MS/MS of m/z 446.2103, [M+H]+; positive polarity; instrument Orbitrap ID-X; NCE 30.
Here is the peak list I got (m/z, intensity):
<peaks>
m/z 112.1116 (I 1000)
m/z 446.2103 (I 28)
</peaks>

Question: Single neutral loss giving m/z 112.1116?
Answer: C16H18N2O4S
Question: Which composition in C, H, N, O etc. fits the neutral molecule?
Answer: C23H31N3O4S
Question: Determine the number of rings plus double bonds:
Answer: 10
Question: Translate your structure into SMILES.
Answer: CC1(C)Cc2c(c(C)nc3sc(C(=O)OC)c(NC(=O)CN4CCC(C)CC4)c23)CO1
